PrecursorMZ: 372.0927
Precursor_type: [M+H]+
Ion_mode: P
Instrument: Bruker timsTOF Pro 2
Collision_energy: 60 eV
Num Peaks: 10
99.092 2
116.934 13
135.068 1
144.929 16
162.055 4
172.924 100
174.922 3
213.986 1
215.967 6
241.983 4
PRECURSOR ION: C15H23BrN3O3+
FRAGMENTS: 241.983 C9H9BrNO2+; 215.967 C7H7BrNO2+; 172.924 C5H2BrO2+; 162.055 C9H8NO2+; 144.929 C4H2BrO+; 116.934 C3H2Br+
FORMULA: C15H22BrN3O3
GROUPS: amide; tertiary amine; piperazine; furan; aryl bromide
NAME: 2-[4-(5-bromofuran-3-carbonyl)piperazin-1-yl]-N-tert-butylacetamide
SMILES: c1oc(Br)cc1C(=O)N1CCN(CC(=O)NC(C)(C)C)CC1
